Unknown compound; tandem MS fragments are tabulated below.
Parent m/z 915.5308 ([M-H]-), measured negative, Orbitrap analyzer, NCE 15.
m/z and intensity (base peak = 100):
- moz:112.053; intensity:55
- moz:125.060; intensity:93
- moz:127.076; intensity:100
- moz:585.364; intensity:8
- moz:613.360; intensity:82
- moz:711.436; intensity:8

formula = C47H80O17
groups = carboxylic acid, alcohol, methoxy
name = Maduramicin
smiles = COC1CC(OC2CC(C3OC(C)(O)C(C)CC3C)OC2C2(C)CCC(C3(C)CCC4(CC(O)C(C)C(C(C)C5OC(O)(CC(=O)O)C(C)C(OC)C5OC)O4)O3)O2)OC(C)C1OC
